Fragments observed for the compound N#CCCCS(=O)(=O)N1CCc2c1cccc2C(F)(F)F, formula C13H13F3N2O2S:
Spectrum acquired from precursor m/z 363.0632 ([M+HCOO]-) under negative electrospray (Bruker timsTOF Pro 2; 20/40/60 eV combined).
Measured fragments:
mz:129.9946 int:48
mz:184.0385 int:36
mz:186.0553 int:17
mz:317.0558 int:100
mz:325.0027 int:31
